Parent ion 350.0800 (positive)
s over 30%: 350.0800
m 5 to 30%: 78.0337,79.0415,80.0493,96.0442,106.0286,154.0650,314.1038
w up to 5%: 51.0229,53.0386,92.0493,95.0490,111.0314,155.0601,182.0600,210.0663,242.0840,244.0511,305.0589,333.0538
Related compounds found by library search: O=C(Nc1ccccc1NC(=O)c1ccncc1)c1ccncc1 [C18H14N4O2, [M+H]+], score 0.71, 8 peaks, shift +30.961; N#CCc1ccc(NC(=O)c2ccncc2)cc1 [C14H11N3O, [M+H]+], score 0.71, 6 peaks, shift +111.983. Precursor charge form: [M+H]+. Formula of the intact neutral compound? C18H12ClN5O. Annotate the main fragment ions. 314.1038 C18H12N5O+; 106.0286 C6H4NO+; 80.0493 C5H6N+; 79.0415 C5H5N+; 78.0337 C5H4N+. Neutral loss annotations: ClH (hydrogen chloride) to 314.1038. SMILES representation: O=C(Nc1cc2nn(-c3ccccc3)nc2cc1Cl)c1cccnc1. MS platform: Orbitrap ID-X. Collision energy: stepped or merged NCE 20/60.
